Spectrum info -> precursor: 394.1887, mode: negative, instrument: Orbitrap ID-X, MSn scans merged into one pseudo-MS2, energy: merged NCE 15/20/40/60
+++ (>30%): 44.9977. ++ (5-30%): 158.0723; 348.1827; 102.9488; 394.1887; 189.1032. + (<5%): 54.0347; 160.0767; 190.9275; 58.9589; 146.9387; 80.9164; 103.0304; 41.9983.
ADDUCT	[M+HCOO]-
CANDIDATE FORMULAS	C20H23N5O (+0.7 ppm), C12H24F5N5O (+1.1 ppm), C12H27N7O3S (+2.5 ppm), C18H28N3O2P (-4.1 ppm); 14 CHNOPSFCl formulas within 5 ppm
FORMULA	C20H23N5O
FRAGMENTS	348.1827 C20H22N5O-; 189.1032 C11H13N2O-; 160.0767 C10H10NO-; 158.0723 C9H8N3-; 54.0347 C3H4N-
SMILES	c1(CCCNC(=O)NCc2cc(-c3cccnc3)nn2C)ccccc1
